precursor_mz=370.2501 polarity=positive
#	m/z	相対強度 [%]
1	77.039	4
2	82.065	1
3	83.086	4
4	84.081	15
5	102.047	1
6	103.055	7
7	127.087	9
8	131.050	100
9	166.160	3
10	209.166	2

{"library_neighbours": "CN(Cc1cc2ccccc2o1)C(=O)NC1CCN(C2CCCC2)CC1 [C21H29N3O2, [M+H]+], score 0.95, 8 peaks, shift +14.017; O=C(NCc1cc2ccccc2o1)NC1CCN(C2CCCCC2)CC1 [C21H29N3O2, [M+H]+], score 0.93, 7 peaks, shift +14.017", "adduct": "[M+H]+", "candidate_formulas": "C15H31N9S (+1.4 ppm), C21H36ClNO2 (-1.7 ppm), C22H31N3O2 (+3.2 ppm), C17H31F4N3O (+6.8 ppm), C12H35N9S2 (-7.7 ppm); 32 CHNOPSFCl formulas within 10 ppm", "formula": "C22H31N3O2", "smiles": "CN(Cc1cc2ccccc2o1)C(=O)NC1CCN(C2CCCCC2)CC1", "name": "3-[(1-benzofuran-2-yl)methyl]-1-(1-cyclohexylpiperidin-4-yl)-3-methylurea", "instrument": "Bruker timsTOF Pro 2", "collision_energy": "60 eV", "ccs": "193.3"}
